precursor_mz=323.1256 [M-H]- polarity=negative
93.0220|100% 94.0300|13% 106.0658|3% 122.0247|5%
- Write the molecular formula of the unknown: C15H20N2O6
- Fragment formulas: 122.0247 C6H4NO2-, 94.0300 C5H4NO-, 93.0220 C5H3NO-
- Write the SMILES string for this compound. COCCC(NC(=O)c1ccnc(OC2CCOC2)c1)C(=O)O
- Which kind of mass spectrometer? Bruker timsTOF Pro 2
- Energy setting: 60 eV
- CCS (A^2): 187.9
